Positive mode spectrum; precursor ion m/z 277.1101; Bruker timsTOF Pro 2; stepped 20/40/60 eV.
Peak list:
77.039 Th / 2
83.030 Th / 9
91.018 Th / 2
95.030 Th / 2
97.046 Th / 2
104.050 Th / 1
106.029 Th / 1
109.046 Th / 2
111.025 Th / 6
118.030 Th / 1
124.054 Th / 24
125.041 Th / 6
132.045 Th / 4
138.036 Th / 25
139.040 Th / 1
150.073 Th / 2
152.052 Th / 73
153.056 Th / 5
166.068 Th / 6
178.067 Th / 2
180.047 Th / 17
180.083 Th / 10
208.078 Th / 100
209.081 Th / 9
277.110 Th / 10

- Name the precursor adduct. [M+H]+
- Possible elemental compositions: C13H13FN4O2 (+2.1 ppm), C8H14ClFN8 (+5.2 ppm), C12H17FO6 (+6.9 ppm), C16H20S2 (+7.9 ppm), C8H16N6O3S (+8.6 ppm); 26 CHNOPSFCl formulas within 10 ppm
- What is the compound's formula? C13H13FN4O2
- Any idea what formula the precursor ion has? C13H14FN4O2+
- SMILES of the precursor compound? O1CCN(C(=O)CCn2ccnn2)c2c(F)cccc21
